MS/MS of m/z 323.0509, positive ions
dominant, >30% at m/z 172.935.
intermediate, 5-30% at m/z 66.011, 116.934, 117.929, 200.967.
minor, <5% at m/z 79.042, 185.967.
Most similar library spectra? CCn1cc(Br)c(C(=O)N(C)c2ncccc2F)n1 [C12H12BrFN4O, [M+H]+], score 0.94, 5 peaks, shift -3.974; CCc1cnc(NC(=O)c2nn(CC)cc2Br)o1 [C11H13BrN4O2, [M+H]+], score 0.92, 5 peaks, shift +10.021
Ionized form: [M+H]+
Based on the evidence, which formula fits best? C13H15BrN4O
Note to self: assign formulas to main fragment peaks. 200.967 C6H6BrN2O+, 185.967 C5H5BrN3+, 172.935 C4H2BrN2O+, 79.042 C5H5N+
Which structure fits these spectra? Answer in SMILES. CCn1cc(Br)c(C(=O)N(C)c2cccc(C)n2)n1
Instrument: Bruker timsTOF Pro 2
Which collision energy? 60 eV
Collision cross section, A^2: 165.0
